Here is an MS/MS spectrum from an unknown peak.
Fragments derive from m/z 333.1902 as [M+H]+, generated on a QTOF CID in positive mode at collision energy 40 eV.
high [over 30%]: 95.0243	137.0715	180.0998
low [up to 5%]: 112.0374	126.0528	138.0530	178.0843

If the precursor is [M+H]+, then M = 333.1902 - 1.0073 = 332.1829 Da.
29 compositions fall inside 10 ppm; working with C15H23F3N4O (+1.6 ppm; RDBE 5).
The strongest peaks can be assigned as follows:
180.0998 C8H13F3N+, loss of C7H11N3O
137.0715 C7H9N2O+, loss of C8H15F3N2
95.0243 C4H3N2O+, loss of C11H21F3N2
Bond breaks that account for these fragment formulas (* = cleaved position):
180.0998 *CC1CCN(CC(F)(F)F)CC1
137.0715 *C(=O)c1ccnn1C(C)C
95.0243 *C(=O)c1ccnn1*
ID: CC(C)n1nccc1C(=O)NCC1CCN(CC(F)(F)F)CC1  FORMULA: C15H23F3N4O
